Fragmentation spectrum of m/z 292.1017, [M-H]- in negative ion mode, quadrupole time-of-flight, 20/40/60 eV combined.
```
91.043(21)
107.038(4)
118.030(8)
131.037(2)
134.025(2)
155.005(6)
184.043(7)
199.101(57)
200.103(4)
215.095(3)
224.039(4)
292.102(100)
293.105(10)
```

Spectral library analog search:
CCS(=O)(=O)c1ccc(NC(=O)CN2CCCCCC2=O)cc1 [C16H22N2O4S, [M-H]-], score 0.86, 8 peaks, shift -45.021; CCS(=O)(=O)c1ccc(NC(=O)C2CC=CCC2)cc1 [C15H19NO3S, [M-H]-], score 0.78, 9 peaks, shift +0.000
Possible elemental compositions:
C15H19NO3S (+1.4 ppm), C11H19NO8 (-7.1 ppm), C14H22Cl2FN (-8.0 ppm); 26 CHNOPSFCl formulas within 10 ppm
Which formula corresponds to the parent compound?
C15H19NO3S
Identify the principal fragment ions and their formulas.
199.101 C13H13NO-; 184.043 C8H10NO2S-; 155.005 C6H5NO2S-; 118.030 C7H4NO-; 91.043 C6H5N-
Identify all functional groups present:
amide; sulfone; benzene ring
Tentative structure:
CCS(=O)(=O)c1ccc(NC(=O)CC2C=CCC2)cc1
State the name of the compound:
2-(cyclopent-2-en-1-yl)-N-[4-(ethanesulfonyl)phenyl]acetamide
